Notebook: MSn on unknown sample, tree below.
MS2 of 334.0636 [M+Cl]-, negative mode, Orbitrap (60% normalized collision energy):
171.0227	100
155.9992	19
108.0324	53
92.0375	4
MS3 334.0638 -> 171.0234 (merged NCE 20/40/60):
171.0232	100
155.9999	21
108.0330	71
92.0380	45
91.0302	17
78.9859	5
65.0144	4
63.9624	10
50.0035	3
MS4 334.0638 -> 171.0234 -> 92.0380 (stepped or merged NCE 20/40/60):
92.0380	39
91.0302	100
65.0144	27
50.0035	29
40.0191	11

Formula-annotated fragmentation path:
C12H17ClN3O4S- -(C6H10ClNO2)-> C6H7N2O2S- -(CH3O2S)-> C5H4N2-
Formula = C12H17N3O4S
Smiles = CS(=O)(=O)c1ccc(NC(=O)NC2CCOCC2)cn1
